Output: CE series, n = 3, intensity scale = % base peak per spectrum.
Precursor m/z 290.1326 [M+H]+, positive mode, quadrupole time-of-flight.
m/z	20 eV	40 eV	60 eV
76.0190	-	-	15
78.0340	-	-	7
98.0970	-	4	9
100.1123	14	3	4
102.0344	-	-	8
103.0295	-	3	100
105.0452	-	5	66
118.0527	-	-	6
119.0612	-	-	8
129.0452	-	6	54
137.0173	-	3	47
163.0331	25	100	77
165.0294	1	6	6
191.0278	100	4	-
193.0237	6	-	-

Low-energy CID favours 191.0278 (C9H7N2OS+), whereas high-energy CID favours 103.0295 (C6H3N2+).
Question: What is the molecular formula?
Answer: C15H19N3OS
Question: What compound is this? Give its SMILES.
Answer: CC(Sc1cc(C#N)ccn1)C(=O)N1CCCCCC1
